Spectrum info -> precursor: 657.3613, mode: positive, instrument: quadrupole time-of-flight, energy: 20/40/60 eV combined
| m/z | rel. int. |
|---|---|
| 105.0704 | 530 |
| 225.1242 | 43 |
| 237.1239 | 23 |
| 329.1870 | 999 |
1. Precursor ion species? [2M+H]+
2. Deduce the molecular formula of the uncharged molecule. C19H24N2O3
3. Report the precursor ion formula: C38H49N4O6+
4. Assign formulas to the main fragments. 329.1870 C19H25N2O3+; 225.1242 C11H17N2O3+; 105.0704 C8H9+
5. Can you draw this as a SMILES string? Cc1ccc(CN2CC(C(=O)N3CC(O)(C4CC4)C3)CC2=O)cc1
